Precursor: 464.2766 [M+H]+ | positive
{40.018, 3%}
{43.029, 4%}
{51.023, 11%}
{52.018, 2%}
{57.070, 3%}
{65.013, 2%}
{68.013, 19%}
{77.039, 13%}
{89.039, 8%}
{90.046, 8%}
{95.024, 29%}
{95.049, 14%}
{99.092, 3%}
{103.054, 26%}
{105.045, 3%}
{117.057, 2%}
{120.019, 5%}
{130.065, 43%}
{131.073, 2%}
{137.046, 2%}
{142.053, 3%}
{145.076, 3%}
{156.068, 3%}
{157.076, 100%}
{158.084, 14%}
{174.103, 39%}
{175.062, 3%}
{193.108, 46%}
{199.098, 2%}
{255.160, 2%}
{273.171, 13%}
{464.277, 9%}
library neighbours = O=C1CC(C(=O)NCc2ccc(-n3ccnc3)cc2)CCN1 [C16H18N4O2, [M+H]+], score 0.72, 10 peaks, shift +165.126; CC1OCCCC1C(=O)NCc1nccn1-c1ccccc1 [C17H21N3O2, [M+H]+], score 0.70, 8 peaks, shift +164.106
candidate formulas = C25H33N7O2 (-0.5 ppm), C23H43FNO3PS (+1.7 ppm), C23H46NO2PS2 (-3.1 ppm), C23H38N5O3P (-4.1 ppm), C25H35F6N (+4.2 ppm); 50 CHNOPSFCl formulas within 5 ppm
formula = C25H33N7O2
smiles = n1cc(C(=O)NCc2ccc(-n3ccnc3)cc2)c(NC2CCC(O)CC2)nc1NCCCC
instrument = Orbitrap ID-X, MSn scans merged into one pseudo-MS2
collision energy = merged NCE 20/40/60
